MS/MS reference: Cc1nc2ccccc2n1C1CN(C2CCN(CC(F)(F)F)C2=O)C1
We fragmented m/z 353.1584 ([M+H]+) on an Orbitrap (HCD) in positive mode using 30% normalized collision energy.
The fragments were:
peak_mz:82.065, h:10, assignment:C5H8N+; peak_mz:84.081, h:2, assignment:C5H10N+; peak_mz:94.065, h:4, assignment:C6H8N+; peak_mz:164.032, h:7, assignment:C6H5F3NO+; peak_mz:166.047, h:4, assignment:C6H7F3NO+; peak_mz:193.095, h:25, assignment:C8H12F3N2+; peak_mz:221.090, h:100, assignment:C9H12F3N2O+; peak_mz:353.158, h:13, assignment:C17H20F3N4O+
